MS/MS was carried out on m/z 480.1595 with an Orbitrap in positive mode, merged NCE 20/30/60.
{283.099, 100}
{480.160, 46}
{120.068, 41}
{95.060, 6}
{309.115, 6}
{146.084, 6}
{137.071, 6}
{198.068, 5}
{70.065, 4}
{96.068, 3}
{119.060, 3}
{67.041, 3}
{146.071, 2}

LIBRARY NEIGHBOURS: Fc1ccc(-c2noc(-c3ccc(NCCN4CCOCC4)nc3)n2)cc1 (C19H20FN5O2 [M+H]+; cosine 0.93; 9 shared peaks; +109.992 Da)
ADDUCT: [M+H]+
NEUTRAL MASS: 479.1524
CANDIDATE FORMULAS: C25H23ClFN5O2 (-0.4 ppm), C14H30N3O13P (+1.2 ppm), C14H25ClF3N7O6 (+3.2 ppm), C17H36Cl2N3O4PS (-4.0 ppm); 150 CHNOPSFCl formulas within 5 ppm
FORMULA: C25H23ClFN5O2
RDBE: 16
GROUPS: tertiary amine, benzene ring, pyridine, piperazine, aryl fluoride, aryl chloride
SMILES: Fc1cccc(-c2noc(-c3ccc(N4CCN(CCOc5ccc(Cl)cc5)CC4)nc3)n2)c1
